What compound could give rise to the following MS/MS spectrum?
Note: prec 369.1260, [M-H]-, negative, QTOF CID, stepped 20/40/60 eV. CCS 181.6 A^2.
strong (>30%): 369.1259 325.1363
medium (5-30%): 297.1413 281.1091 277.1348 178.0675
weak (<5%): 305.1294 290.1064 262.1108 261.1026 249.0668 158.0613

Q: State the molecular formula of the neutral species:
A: C20H19FN2O4
Q: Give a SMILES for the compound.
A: CN(Cc1ccc(C(=O)O)cc1)C(=O)c1cc(N2CCCC2=O)ccc1F
